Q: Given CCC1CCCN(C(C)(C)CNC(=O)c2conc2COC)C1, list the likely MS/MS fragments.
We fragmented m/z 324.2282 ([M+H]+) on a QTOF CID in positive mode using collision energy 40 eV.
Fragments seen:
82.0295  13%; 110.0243  44%; 114.1286  94%; 121.0767  21%; 140.0353  42%; 149.0718  38%; 179.0822  100%; 211.1082  19%
Collision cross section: 177.6
